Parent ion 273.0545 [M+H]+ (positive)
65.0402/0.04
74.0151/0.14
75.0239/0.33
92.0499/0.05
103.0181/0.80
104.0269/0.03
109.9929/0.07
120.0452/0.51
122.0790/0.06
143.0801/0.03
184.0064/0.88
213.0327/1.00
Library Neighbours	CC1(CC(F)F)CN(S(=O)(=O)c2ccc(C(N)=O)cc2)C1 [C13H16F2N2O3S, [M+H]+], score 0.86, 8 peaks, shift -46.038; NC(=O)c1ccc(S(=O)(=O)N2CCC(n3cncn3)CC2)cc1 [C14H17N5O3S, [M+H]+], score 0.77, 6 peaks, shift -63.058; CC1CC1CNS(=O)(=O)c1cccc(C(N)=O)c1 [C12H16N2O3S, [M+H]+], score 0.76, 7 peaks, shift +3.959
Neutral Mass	272.0467
Candidate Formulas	C10H12N2O5S (+2.0 ppm), C11H13FN2OS2 (+6.9 ppm), C9H15Cl2FN2O2 (-8.2 ppm), C12H10F2O5 (-8.8 ppm), C9H13N4O2PS (-9.0 ppm); 45 CHNOPSFCl formulas within 10 ppm
Formula	C10H12N2O5S
Precursor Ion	C10H13N2O5S+
Fragments	213.0327 C8H9N2O3S+, 184.0064 C7H6NO3S+, 120.0452 C7H6NO+, 103.0181 C7H3O+, 75.0239 C6H3+
Smiles	NC(=O)c1ccc(S(=O)(=O)NCCC(=O)O)cc1
Name	3-(4-carbamoylbenzenesulfonamido)propanoic acid
Instrument	Bruker timsTOF Pro 2
Collision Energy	20/40/60 eV combined
Ccs	217.8
